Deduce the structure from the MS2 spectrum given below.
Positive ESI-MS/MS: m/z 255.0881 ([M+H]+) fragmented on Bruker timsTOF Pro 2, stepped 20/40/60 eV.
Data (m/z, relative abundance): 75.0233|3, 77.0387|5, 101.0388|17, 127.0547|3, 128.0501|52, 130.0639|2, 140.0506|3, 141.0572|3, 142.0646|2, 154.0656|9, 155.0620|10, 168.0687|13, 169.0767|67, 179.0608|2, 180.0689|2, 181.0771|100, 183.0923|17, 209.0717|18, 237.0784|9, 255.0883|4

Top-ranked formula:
C13H10N4O2
Molecule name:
5-methyl-1-(quinolin-8-yl)-1H-1,2,3-triazole-4-carboxylic acid
Best-matching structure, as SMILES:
Cc1c(C(=O)O)nnn1-c1cccc2cccnc12
